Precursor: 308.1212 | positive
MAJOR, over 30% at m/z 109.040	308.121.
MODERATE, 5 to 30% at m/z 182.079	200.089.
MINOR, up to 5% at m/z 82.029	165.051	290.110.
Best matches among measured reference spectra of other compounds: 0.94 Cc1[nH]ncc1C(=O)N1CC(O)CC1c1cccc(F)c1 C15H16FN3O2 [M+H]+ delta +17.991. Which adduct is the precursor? [M+H]+. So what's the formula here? C15H15F2N3O2. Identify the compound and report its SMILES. Cc1[nH]ncc1C(=O)N1CC(O)CC1c1cc(F)ccc1F. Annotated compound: 5-(2,5-difluorophenyl)-1-(5-methyl-1H-pyrazole-4-carbonyl)pyrrolidin-3-ol. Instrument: Bruker timsTOF Pro 2. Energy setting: 20/40/60 eV combined. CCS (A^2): 166.4.
